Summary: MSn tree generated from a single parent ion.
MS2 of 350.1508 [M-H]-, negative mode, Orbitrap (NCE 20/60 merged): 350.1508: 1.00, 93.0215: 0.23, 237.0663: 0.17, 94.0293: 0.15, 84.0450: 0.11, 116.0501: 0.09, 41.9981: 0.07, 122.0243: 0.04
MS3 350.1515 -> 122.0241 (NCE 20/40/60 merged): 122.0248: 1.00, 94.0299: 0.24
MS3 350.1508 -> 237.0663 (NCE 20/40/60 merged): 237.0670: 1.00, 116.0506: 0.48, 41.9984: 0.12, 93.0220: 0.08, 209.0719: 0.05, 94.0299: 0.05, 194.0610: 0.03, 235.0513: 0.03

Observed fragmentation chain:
C20H20N3O3- -(C14H16N2O)-> C6H4NO2-
C20H20N3O3- -(C6H11NO)-> C14H9N2O2-
Q: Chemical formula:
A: C20H21N3O3
Q: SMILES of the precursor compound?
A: O=C1CCCN1CCC1CN(C(=O)c2cc[nH]c(=O)c2)c2ccccc21
